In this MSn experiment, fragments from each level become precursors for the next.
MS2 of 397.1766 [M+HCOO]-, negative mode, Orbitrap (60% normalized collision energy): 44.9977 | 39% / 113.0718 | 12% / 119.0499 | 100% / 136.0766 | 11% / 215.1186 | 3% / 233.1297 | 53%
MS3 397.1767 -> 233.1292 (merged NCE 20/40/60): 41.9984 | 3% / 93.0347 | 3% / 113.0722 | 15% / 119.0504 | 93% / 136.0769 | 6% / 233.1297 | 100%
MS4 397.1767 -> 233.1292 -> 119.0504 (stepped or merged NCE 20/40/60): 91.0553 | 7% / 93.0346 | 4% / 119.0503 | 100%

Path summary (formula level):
C22H25N2O5- -(C9H8O3)-> C13H17N2O2- -(C5H10N2O)-> C8H7O-
Empirical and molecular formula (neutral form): C21H24N2O3
Translate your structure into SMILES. CC(NC(=O)C1CCCN1C(=O)Cc1ccccc1)c1cccc(O)c1
